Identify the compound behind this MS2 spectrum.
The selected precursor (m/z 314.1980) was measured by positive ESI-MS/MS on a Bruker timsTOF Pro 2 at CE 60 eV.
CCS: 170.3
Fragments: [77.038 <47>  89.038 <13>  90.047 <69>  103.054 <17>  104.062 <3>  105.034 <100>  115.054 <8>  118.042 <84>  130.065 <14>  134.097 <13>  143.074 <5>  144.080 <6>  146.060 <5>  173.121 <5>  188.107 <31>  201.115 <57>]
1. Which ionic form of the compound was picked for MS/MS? [M+H]+
2. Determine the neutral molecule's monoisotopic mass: 313.1903
3. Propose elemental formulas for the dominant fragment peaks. 118.042 C6H4N3+, 105.034 C7H5O+, 90.047 C7H6+
4. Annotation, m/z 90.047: C7H6+
5. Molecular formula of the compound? C17H23N5O
6. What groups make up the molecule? amide, tertiary amine, benzene ring, pyrrolidine
7. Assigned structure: CN(C)Cc1ccc(C(=O)N2CCCC2Cn2ccnn2)cc1
